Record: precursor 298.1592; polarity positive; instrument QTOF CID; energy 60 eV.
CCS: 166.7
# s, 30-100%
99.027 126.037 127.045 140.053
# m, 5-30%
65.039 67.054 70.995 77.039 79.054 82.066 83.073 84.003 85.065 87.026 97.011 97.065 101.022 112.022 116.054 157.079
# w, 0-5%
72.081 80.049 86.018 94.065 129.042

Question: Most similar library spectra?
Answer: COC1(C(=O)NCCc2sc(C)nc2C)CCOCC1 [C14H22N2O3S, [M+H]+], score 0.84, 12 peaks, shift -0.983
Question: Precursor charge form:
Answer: [M+H]+
Question: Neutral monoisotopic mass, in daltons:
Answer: 297.1511
Question: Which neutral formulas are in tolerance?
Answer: C9H18F3N7O (-1.9 ppm), C14H23N3O2S (+2.8 ppm), C12H25FNO4P (+4.7 ppm), C9H21F2N7S (-9.4 ppm); 20 CHNOPSFCl formulas within 10 ppm
Question: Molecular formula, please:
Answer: C14H23N3O2S
Question: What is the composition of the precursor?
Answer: C14H24N3O2S+
Question: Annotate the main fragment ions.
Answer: 140.053 C7H10NS+; 127.045 C6H9NS+; 126.037 C6H8NS+
Question: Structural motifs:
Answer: amide, primary amine, thiazole
Question: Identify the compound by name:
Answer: 4-(aminomethyl)-N-[2-(2,4-dimethyl-1,3-thiazol-5-yl)ethyl]oxane-4-carboxamide
Question: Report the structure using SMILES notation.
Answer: Cc1nc(C)c(CCNC(=O)C2(CN)CCOCC2)s1
